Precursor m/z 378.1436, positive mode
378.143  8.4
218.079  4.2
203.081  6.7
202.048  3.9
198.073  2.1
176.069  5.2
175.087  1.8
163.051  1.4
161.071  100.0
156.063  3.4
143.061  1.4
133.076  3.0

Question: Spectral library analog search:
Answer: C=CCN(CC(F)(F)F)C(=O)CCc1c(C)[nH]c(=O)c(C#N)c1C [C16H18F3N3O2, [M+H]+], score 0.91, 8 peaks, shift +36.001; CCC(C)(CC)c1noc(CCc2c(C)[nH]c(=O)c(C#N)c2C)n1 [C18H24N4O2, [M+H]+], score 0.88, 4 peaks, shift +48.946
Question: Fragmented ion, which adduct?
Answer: [M+H]+
Question: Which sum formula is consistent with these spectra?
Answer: C19H18F3N3O2
Question: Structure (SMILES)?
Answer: Cc1[nH]c(=O)c(C#N)c(C)c1CCC(=O)N(CC(F)F)c1ccccc1F
Question: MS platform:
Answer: Bruker timsTOF Pro 2
Question: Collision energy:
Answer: 40 eV
Question: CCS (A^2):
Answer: 180.2
